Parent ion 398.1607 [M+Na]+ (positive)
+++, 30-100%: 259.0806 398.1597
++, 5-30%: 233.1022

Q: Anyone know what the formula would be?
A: C18H22FN5O3
Q: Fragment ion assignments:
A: 259.0806 C10H12N4NaO3+
Q: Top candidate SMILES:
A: O=C(NCCc1cccc(F)c1)Nc1ccn(CC(=O)N2CCOCC2)n1
Q: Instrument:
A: Bruker timsTOF Pro 2
Q: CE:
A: 40 eV
Q: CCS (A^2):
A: 187.7
